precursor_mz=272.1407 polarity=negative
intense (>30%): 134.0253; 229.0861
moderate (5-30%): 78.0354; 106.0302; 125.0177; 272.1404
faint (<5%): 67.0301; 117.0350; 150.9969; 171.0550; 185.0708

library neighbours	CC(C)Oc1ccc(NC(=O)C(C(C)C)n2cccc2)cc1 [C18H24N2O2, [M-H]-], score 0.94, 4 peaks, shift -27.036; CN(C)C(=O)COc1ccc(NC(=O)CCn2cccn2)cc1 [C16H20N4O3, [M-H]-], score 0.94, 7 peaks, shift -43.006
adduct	[M-H]-
formula	C15H19N3O2
fragments	229.0861 C12H11N3O2-; 134.0253 C7H4NO2-; 106.0302 C6H4NO-
smiles	CC(C)Oc1ccc(NC(=O)CCn2cccn2)cc1
name	N-[4-(propan-2-yloxy)phenyl]-3-(1H-pyrazol-1-yl)propanamide
instrument	Bruker timsTOF Pro 2
collision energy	stepped 20/40/60 eV
ccs	173.0
